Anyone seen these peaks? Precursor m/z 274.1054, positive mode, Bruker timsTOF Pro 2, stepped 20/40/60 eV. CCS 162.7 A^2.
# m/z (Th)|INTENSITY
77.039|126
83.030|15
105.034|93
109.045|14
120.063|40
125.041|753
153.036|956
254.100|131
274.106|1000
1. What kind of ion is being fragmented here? [M+H]+
2. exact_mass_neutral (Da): 273.0977
3. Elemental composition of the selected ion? C13H15F3NO2+
4. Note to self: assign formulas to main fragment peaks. 254.100 C13H14F2NO2+; 153.036 C8H6FO2+; 120.063 C5H8F2N+
5. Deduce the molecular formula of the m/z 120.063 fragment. C5H8F2N+
6. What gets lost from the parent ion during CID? FH (hydrogen fluoride) to 254.100
7. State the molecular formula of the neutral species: C13H14F3NO2
8. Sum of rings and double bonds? 6
9. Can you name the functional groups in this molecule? carboxylic acid, tertiary amine, benzene ring, piperidine, aryl fluoride
10. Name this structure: 4-[(4,4-difluoropiperidin-1-yl)methyl]-2-fluorobenzoic acid
11. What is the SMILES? O=C(O)c1ccc(CN2CCC(F)(F)CC2)cc1F
